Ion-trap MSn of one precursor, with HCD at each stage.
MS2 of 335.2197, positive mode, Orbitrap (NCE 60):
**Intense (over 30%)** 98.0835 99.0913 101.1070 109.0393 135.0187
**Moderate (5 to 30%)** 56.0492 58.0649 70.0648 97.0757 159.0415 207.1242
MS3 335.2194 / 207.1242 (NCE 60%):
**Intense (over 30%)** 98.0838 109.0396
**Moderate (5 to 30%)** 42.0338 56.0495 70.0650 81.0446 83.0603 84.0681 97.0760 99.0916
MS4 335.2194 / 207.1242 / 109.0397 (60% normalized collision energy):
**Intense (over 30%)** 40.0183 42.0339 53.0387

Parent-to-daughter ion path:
C16H27N6O2+, minus C6H12N2O gives C10H15N4O+, minus C5H10N2 gives C5H5N2O+
ADDUCT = [M+H]+
FORMULA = C16H26N6O2
SMILES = CN1CCN(C(=O)Cc2[nH]ncc2C(=O)N2CCN(C)CC2)CC1
